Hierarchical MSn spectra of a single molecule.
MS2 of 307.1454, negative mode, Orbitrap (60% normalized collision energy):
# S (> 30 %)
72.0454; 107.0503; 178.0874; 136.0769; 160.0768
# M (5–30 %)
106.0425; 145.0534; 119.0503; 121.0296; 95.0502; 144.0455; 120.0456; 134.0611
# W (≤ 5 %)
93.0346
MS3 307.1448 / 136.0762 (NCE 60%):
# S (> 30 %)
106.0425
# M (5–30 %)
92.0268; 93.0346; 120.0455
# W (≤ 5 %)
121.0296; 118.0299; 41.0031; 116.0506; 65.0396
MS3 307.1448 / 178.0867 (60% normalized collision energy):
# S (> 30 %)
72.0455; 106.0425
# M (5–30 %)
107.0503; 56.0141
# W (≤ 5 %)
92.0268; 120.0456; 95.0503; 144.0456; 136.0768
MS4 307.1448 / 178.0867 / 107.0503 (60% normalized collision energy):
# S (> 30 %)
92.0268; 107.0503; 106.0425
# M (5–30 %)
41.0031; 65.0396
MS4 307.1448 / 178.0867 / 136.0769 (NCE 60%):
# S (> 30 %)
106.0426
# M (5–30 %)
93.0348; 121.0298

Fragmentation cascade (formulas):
C19H19N2O2-, minus C11H9NO gives C8H10NO-
C19H19N2O2-, minus C9H7N gives C10H12NO2-, minus C3H5NO gives C7H7O-
C19H19N2O2-, minus C9H7N gives C10H12NO2-, minus C2H2O gives C8H10NO-
- Selected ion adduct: [M-H]-
- Molecular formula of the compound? C19H20N2O2
- Proposed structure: c1cccc2[nH]cc(CCC(=O)N(C)Cc3cccc(O)c3)c12
